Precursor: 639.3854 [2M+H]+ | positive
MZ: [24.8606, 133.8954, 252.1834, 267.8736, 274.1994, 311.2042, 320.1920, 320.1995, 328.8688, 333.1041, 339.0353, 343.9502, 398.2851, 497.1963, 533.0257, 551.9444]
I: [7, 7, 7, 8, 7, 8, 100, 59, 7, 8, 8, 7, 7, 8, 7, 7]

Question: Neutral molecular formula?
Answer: C17H25N3O3
Question: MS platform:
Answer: Bruker timsTOF Pro 2
Question: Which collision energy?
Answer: 20 eV
Question: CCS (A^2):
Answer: 244.0
